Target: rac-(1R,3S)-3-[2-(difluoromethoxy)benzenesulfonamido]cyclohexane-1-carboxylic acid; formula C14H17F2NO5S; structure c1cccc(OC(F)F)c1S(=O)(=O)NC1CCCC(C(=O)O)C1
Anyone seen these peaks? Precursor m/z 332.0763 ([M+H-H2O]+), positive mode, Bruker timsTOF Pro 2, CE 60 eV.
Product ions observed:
[95.0296,100] [C6H4F+], [75.0233,40] [C6H3+], [92.0261,22] [C6H4O+], [83.0294,19], [74.0155,17] [C6H2+], [111.0246,7], [140.0272,6], [115.0358,5] [C6H5F2+], [123.0357,2] [C3H9NO2S+], [115.0021,2], [63.0234,2] [C5H3+]
CCS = 162.8
